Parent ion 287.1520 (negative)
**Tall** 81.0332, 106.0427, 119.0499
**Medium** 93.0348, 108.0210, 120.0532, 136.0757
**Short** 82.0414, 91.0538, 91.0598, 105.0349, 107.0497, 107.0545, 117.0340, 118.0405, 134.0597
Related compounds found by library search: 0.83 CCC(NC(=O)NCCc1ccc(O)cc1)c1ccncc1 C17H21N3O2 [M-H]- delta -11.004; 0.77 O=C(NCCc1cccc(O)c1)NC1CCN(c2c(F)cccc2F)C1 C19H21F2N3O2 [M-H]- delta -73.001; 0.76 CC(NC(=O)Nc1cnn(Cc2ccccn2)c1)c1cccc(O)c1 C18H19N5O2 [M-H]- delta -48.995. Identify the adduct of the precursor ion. [M-H]-. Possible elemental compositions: C7H22ClFN8O (+1.3 ppm), C12H21FN4O3 (-1.7 ppm), C15H20N4O2 (+2.3 ppm), C10H20F4N4O (+6.8 ppm); 15 CHNOPSFCl formulas within 10 ppm. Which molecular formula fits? C15H20N4O2. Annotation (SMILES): c1cc(O)ccc1CCNC(=O)Nc1cnn(C(C)C)c1. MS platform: Bruker timsTOF Pro 2. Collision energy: 60 eV. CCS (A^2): 166.4.
